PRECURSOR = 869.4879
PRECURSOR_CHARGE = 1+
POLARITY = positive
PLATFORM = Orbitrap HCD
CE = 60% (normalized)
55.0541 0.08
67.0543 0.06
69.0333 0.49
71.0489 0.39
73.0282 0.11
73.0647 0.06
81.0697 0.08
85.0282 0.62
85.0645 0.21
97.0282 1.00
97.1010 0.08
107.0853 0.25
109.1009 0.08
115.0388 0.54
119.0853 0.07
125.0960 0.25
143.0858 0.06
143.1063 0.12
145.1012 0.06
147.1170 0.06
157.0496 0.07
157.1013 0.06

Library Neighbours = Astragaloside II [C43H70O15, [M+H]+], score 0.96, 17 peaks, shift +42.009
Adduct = [M+H]+
Formula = C45H72O16
Precursor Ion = C45H73O16+
Class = Steroids and steroid derivatives / Steroidal glycosides
Smiles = OC1C(OC2CC3C4(C)CC(O)C(C5(C)CCC(C(C)(C)O)O5)C4(C)CCC34CC43CCC(OC4OCC(O)C(OC(C)=O)C4OC(C)=O)C(C)(C)C23)OC(CO)C(O)C1O
Name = Astragaloside I
Main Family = Fabaceae
